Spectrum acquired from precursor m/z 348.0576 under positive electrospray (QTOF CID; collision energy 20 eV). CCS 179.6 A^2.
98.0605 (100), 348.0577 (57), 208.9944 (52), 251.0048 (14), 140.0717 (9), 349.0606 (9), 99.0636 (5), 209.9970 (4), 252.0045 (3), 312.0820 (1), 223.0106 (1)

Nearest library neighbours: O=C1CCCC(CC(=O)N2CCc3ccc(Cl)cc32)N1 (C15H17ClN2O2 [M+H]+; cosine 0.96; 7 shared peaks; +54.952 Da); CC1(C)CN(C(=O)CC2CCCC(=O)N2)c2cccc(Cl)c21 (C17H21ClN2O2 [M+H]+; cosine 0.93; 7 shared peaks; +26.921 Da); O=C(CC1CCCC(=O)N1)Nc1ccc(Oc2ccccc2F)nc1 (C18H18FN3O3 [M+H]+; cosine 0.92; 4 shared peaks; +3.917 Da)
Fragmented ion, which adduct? [M+H]+
What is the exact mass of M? 347.0495
Formula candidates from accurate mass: C16H14ClN3O2S (+2.3 ppm), C14H7F6N3O (+2.9 ppm), C11H14FN5O3S2 (-5.4 ppm); 107 CHNOPSFCl formulas within 10 ppm
Deduce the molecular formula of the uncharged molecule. C16H14ClN3O2S
Give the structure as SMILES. O=C1CCCC(Cc2nc(-c3sc4ccccc4c3Cl)no2)N1
Which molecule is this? 6-{[3-(3-chloro-1-benzothiophen-2-yl)-1,2,4-oxadiazol-5-yl]methyl}piperidin-2-one
